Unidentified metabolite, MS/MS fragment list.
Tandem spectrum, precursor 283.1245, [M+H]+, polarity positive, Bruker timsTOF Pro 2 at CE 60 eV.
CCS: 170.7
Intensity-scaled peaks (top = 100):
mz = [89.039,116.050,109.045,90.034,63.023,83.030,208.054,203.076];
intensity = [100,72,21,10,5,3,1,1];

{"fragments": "116.050 C8H6N+, 109.045 C7H6F+, 89.039 C7H5+", "formula": "C17H15FN2O", "groups": "amide; nitrile; benzene ring; aryl fluoride", "smiles": "CN(Cc1cccc(C#N)c1)C(=O)Cc1ccc(F)cc1"}
